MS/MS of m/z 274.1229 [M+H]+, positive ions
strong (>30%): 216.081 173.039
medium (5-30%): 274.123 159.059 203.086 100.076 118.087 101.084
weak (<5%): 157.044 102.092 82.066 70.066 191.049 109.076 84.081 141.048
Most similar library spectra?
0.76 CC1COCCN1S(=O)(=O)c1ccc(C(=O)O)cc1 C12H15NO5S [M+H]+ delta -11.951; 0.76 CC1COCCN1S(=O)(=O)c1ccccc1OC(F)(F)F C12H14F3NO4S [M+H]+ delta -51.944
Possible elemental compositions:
C11H19N3O3S (+3.3 ppm), C8H18ClF2N5O (-4.3 ppm), C9H16FN7S (-5.7 ppm); 25 CHNOPSFCl formulas within 10 ppm
Formula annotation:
C11H19N3O3S
Give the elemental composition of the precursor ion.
C11H20N3O3S+
Assign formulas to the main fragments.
216.081 C8H14N3O2S+; 173.039 C6H9N2O2S+; 157.044 C6H9N2OS+; 101.084 C5H11NO+; 100.076 C5H10NO+
Any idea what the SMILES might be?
CC(C)c1nc(S(=O)(=O)N(CCO)C2CC2)c[nH]1
Which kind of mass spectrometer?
Bruker timsTOF Pro 2
CE:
stepped 20/40/60 eV
CCS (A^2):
157.5
